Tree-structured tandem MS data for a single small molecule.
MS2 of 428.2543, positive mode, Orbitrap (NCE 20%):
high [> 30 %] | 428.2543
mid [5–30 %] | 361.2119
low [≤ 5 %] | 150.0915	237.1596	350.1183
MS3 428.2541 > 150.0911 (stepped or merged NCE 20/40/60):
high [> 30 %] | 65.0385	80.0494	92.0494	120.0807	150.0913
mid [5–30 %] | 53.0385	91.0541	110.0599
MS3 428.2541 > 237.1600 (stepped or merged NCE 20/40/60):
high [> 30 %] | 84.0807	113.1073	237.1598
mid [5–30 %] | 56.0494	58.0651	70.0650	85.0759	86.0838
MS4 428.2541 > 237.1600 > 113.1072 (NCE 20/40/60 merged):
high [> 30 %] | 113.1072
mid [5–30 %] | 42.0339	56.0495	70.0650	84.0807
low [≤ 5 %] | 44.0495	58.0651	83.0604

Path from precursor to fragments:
C24H34N3O4+ -(C15H22N2O3)-> C9H12NO+
C24H34N3O4+ -(C11H13NO2)-> C13H21N2O2+ -(C7H8O2)-> C6H13N2+
In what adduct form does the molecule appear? [M+H]+
What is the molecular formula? C24H33N3O4
Annotated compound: EiM08-39186
Compound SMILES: COc1ccccc1OCCN1CCN(C(=O)CC2(n3cccc3)CCOCC2)CC1
